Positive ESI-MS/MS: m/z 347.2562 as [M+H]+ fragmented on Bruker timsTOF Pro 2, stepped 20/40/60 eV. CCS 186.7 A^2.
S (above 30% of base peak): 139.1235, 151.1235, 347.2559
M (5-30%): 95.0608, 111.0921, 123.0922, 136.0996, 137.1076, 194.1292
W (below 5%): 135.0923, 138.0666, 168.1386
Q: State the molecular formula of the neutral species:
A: C18H30N6O
Q: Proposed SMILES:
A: CCc1nn(C)c(CC)c1CNC(=O)NC(C)c1cnn(C(C)C)c1
Q: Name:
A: 3-[(3,5-diethyl-1-methyl-1H-pyrazol-4-yl)methyl]-1-{1-[1-(propan-2-yl)-1H-pyrazol-4-yl]ethyl}urea
